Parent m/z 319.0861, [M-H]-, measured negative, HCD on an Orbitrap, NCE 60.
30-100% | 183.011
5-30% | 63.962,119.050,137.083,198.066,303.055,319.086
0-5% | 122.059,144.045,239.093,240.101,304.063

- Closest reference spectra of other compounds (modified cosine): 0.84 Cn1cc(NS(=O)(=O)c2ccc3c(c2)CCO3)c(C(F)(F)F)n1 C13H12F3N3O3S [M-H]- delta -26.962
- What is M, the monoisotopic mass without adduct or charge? 320.0943
- What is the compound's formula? C14H16N4O3S
- What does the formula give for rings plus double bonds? 9
- Inferred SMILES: CN(C)c1ncc(NS(=O)(=O)c2ccc3c(c2)CCO3)cn1
